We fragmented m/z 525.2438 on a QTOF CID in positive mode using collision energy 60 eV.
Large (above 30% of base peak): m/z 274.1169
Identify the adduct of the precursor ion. [2M+Na]+
Give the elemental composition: C12H17N3O3
For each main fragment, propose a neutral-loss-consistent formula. 274.1169 C12H17N3NaO3+
